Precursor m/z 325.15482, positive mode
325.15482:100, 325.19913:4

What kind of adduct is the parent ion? [M+H]+. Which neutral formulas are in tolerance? C11H22ClFN6O2 (-0.4 ppm), C19H20N2O3 (+0.5 ppm), C17H25O4P (-4.6 ppm); 21 CHNOPSFCl formulas within 5 ppm. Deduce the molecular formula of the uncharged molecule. C19H20N2O3. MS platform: Orbitrap ID-X. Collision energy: NCE 20.
